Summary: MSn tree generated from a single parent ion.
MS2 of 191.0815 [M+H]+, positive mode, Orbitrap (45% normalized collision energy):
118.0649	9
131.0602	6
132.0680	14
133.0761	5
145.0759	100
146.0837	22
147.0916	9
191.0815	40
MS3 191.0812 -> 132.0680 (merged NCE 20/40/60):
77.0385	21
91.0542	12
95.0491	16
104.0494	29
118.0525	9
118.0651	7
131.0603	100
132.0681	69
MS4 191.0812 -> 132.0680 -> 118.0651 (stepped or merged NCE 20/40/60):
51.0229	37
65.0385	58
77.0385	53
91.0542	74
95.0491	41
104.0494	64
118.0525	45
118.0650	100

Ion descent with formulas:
C10H11N2O2+ -(C2H3O2)-> C8H8N2+ -(N)-> C8H8N+
Formula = C10H10N2O2
Smiles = c1nc2ccc(C)cc2n1CC(=O)O
